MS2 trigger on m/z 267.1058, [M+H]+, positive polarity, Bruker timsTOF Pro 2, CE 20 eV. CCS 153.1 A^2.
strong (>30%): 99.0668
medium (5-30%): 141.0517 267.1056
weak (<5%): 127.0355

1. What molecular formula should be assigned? C12H12F2N4O
2. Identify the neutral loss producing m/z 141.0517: C4H6N4O
3. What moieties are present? amide; benzene ring; aryl fluoride
4. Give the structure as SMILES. C(CC(=O)Nc1nncn1C)c1ccc(F)cc1F
